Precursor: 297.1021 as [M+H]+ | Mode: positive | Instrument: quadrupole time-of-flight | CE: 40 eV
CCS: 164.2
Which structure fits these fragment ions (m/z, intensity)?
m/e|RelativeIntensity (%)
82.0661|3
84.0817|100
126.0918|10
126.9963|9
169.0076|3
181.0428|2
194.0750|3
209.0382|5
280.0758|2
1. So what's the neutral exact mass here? 296.0943
2. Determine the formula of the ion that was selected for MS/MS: C12H17N4O3S+
3. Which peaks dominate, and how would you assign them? 209.0382 C9H9N2O2S+; 126.9963 C4H3N2OS+; 126.0918 C7H12NO+; 84.0817 C5H10N+; 82.0661 C5H8N+
4. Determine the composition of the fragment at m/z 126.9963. C4H3N2OS+
5. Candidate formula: C12H16N4O3S
6. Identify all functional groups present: amide; pyrrolidine; thiazole
7. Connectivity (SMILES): CC(=O)N1CCC(C)(C(=O)Nc2nc(C(N)=O)cs2)C1
